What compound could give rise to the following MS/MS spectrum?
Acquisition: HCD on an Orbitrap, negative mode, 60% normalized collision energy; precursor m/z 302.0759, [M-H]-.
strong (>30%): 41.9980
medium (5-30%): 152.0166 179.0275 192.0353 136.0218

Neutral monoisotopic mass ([M-H]-): 302.0759 + 1.0073 = 303.0832 Da
Taking C15H14FN3OS from the 25 candidates at 5 ppm (-3.2 ppm error, RDBE 10).
How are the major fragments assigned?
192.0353 C9H8N2OS-, loss of C6H5FN
179.0275 C8H7N2OS-, loss of C7H6FN
41.9980 CNO-, loss of C14H13FN2S; cyanate
For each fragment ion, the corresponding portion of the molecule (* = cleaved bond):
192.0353 *Cc1nc2sc(C)c(C)c2c(=O)[nH]1
179.0275 *c1nc2sc(C)c(C)c2c(=O)[nH]1
Assigned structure Cc1sc2nc(CNc3ccc(F)cc3)[nH]c(=O)c2c1C; molecular formula C15H14FN3OS.
